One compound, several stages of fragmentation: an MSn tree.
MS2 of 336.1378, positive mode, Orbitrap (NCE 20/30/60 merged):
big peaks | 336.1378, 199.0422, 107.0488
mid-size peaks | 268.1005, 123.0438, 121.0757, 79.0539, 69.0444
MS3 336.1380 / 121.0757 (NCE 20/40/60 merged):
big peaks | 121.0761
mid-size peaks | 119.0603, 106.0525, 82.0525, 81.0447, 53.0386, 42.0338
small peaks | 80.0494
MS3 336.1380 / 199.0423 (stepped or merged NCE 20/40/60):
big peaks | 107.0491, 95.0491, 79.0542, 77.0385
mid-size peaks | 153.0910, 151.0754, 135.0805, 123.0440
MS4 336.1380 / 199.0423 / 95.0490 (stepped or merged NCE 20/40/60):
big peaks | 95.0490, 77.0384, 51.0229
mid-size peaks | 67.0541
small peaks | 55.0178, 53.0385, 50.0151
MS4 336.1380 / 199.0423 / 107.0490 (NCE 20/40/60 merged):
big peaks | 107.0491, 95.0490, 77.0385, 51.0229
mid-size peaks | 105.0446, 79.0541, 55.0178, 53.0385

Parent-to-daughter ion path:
C16H22N3O3S+, minus C9H13NO3S gives C7H9N2+
C16H22N3O3S+, minus C7H11N3 gives C9H11O3S+, minus C2H4O2S gives C7H7O+
Adduct: [M+H]+
Formula: C16H21N3O3S
Smiles: c1cc(OCC)cc(C)c1S(=O)(=O)N1CCCC1c1ncc[nH]1
